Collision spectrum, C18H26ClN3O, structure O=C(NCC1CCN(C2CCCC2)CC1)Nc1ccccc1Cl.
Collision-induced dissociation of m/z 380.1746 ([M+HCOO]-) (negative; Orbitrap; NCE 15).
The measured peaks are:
334.1671/72  126.0104/27  44.9976/100
